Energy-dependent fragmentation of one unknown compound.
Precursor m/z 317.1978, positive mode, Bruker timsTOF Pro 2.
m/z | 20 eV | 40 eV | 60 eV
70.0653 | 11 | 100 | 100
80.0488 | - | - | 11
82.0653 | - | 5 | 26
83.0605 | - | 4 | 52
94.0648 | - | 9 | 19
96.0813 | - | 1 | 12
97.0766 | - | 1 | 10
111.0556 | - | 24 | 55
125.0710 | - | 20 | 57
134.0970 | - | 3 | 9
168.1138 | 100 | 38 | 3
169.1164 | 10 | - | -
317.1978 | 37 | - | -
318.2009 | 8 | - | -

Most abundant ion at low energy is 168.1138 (C8H14N3O+); at high energy it is 70.0653 (C4H8N+).
Adduct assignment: [M+H]+
What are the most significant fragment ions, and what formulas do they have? 168.1138 C8H14N3O+; 125.0710 C6H9N2O+; 111.0556 C5H7N2O+; 96.0813 C6H10N+; 94.0648 C6H8N+; 83.0605 C4H7N2+; 82.0653 C5H8N+; 80.0488 C5H6N+
Formula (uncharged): C17H24N4O2
State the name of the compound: 2-[(3aR,7aS)-1-methyl-2-oxo-octahydro-1H-imidazo[4,5-c]pyridin-5-yl]-N-(3-ethylphenyl)acetamide
Candidate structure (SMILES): CCc1cccc(NC(=O)CN2CCC3C(C2)NC(=O)N3C)c1
